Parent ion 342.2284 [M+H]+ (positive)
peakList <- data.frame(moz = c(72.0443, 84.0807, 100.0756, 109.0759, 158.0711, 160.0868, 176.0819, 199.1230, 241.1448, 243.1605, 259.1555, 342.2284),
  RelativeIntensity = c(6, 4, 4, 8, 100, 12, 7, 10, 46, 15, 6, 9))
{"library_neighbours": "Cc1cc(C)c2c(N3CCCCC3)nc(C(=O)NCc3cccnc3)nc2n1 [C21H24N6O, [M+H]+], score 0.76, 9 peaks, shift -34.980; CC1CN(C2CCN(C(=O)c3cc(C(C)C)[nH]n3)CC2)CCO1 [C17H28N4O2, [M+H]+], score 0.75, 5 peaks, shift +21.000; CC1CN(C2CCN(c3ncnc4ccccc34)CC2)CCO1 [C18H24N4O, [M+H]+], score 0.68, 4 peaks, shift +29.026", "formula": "C19H27N5O", "fragments": "243.1605 C14H19N4+; 241.1448 C14H17N4+; 158.0711 C9H8N3+", "diagnostic_ions": "84.0807 = tetrahydropyridinium (piperidine type)", "rdbe": "9", "groups": "amide, pyridine, piperidine, pyrimidine", "name": "N,N-DIETHYL-5,7-DIMETHYL-4-(PIPERIDIN-1-YL)PYRIDO[2,3-D]PYRIMIDINE-2-CARBOXAMIDE", "smiles": "CCN(CC)C(=O)c1nc(N2CCCCC2)c2c(C)cc(C)nc2n1", "instrument": "Orbitrap ID-X", "collision_energy": "NCE 60%"}
